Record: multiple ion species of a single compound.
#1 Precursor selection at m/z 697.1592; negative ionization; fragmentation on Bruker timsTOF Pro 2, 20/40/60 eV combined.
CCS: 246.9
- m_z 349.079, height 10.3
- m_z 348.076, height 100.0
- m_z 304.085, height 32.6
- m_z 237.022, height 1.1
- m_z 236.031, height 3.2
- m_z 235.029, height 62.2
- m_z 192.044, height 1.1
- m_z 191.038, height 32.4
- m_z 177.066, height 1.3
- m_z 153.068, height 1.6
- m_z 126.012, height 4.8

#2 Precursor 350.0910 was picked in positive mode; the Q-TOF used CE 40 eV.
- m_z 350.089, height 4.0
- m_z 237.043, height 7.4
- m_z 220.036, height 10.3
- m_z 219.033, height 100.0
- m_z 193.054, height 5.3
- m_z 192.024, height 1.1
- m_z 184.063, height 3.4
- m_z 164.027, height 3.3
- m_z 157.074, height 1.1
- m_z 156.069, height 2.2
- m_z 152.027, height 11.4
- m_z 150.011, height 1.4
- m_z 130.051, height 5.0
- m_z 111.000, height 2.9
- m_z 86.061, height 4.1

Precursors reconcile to 349.0832 from 697.1592 as [2M-H]-, 349.0837 from 350.0910 as [M+H]+.
Formula: C16H16ClN3O4
Fragments: from the [2M-H]- precursor, 348.076 C16H15ClN3O4-; 304.085 C15H15ClN3O2-; 191.038 C10H8ClN2-
Smiles: Cc1c(C(=O)N2CCOCC2C(=O)O)cnn1-c1cccc(Cl)c1
Name: 4-[1-(3-chlorophenyl)-5-methyl-1H-pyrazole-4-carbonyl]morpholine-3-carboxylic acid
